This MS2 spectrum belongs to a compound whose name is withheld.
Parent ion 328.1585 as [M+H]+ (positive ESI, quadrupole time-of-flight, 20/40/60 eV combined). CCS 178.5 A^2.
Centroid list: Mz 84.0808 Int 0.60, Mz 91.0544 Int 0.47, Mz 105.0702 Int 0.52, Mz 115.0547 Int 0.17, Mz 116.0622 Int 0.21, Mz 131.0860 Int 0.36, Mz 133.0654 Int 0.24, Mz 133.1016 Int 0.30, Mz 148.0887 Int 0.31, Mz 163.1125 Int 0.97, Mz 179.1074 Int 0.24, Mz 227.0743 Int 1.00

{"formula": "C16H25NO4S", "name": "4-methoxy-2-methyl-N-[(oxolan-2-yl)methyl]-5-(propan-2-yl)benzene-1-sulfonamide", "smiles": "S(=O)(=O)(NCC1CCCO1)c1cc(C(C)C)c(OC)cc1C"}
